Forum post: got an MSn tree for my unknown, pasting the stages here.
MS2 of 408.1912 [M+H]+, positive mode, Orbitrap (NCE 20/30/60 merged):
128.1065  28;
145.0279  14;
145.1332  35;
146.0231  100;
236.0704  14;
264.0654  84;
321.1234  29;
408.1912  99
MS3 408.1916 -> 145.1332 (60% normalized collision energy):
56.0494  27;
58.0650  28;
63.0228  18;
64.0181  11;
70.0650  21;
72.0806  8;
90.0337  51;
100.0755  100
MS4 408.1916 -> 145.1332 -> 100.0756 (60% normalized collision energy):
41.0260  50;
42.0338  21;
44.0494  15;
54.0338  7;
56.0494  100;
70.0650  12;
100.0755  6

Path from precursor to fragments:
C23H26N3O4+ -(C16H9NO3)-> C7H17N2O+ -(C2H7N)-> C5H10NO+
1. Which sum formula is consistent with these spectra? C23H25N3O4
2. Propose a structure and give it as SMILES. O=C(Nc1ccccc1C(=O)NCCCN1CCOCC1)c1cc2ccccc2o1
